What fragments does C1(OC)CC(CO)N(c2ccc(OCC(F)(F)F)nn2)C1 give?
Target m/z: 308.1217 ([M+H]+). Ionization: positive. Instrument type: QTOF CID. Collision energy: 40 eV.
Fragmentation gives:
175.0746	32
194.0541	35
218.0539	100
220.0694	31
232.0698	70
250.0804	29
258.0851	85
276.0953	65
